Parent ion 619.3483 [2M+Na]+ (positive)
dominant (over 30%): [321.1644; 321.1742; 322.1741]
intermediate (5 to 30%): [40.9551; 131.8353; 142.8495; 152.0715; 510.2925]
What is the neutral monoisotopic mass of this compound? 298.1794. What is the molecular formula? C17H22N4O. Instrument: Bruker timsTOF Pro 2. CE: 60 eV. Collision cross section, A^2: 245.7.
